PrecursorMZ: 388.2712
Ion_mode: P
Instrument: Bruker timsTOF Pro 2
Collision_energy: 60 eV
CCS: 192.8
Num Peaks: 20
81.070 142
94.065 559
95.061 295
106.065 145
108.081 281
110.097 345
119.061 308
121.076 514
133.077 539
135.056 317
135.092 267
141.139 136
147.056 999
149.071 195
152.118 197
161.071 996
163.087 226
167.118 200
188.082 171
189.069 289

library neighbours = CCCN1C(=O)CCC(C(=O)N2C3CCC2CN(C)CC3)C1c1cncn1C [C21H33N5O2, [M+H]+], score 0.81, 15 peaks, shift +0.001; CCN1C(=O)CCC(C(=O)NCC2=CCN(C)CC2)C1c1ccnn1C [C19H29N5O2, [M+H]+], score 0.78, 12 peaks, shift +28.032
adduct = [M+H]+
neutral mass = 387.2634
candidate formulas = C21H33N5O2 (+1.3 ppm), C18H34FN5O3 (-1.7 ppm), C15H35F2N5O4 (-4.6 ppm); 20 CHNOPSFCl formulas within 10 ppm
formula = C21H33N5O2
fragments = 161.071 C9H9N2O+, 147.056 C8H7N2O+, 133.077 C8H9N2+, 121.076 C7H9N2+, 94.065 C6H8N+
rdbe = 8
smiles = CCCN1C(=O)CCC(C(=O)N2CC3CCN(C)CC3C2)C1c1cncn1C
